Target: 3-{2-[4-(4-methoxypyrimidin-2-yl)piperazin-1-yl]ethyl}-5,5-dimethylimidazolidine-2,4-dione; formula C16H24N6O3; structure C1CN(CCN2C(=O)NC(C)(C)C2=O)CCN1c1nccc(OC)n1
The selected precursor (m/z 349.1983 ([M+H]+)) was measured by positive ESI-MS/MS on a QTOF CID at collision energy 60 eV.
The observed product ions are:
w 0-5%: [107.048,68.049]
m 5-30%: [178.098,155.082,138.067,137.061,136.051,124.088,112.076,111.055,96.045,95.061,93.045,86.060,84.044,83.061,78.034]
s 30-100%: [152.082,127.087,109.040]
